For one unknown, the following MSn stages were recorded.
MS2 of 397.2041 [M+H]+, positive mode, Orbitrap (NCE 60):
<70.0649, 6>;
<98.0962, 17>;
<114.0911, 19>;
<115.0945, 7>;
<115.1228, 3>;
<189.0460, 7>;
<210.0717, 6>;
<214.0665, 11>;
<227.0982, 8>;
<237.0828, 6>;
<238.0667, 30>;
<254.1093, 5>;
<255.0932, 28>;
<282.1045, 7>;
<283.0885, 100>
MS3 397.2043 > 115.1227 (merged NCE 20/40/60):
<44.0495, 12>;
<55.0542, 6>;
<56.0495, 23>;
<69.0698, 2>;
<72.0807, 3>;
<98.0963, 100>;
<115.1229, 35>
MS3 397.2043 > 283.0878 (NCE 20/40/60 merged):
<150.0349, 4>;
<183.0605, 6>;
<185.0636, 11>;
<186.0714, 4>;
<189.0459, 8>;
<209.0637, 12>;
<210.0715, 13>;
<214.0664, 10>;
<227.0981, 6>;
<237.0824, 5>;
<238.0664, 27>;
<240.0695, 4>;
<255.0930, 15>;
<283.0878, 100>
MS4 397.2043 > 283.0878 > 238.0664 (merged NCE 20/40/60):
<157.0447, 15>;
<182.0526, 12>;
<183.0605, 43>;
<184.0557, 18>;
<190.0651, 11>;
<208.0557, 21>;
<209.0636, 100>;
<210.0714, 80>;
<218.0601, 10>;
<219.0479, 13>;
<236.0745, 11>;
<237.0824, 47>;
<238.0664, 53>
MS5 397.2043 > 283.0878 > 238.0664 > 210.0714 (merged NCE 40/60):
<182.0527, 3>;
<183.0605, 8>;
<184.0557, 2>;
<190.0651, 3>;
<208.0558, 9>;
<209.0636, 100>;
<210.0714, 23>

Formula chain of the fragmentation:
C22H26FN4O2+ -(C16H11FN2O2)-> C6H15N2+
C22H26FN4O2+ -(C6H14N2)-> C16H12FN2O2+ -(CH3NO)-> C15H9FNO+ -(CO)-> C14H9FN+
1. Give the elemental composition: C22H25FN4O2
2. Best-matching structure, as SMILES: Cc1[nH]c(C=C2C(=O)Nc3ccc(F)cc32)c(C)c1C(=O)NCCN1CCCC1
3. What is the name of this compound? Toceranib
